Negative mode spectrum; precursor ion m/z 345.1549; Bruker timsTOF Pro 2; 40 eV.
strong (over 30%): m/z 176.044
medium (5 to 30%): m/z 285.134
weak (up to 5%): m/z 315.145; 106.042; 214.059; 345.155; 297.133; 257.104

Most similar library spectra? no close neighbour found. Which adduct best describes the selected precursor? [M-H]-. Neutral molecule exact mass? 346.1617. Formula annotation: C15H21F3N4O2. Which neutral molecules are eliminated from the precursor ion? CH2O (formaldehyde) to 315.145. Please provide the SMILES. Cc1cc(C(F)(F)F)nc(NCC2(CO)COCC3CCCN32)n1.
